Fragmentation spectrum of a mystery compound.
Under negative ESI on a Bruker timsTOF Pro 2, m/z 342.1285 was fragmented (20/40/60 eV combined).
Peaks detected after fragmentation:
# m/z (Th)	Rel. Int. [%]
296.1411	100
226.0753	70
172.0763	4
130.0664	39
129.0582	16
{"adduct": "[M-H]-", "formula": "C18H21N3O2S", "name": "6-methyl-2-[4-(pyrrolidine-1-carbonyl)-1,3-thiazolidine-3-carbonyl]-1H-indole", "smiles": "Cc1ccc2cc(C(=O)N3CSCC3C(=O)N3CCCC3)[nH]c2c1"}
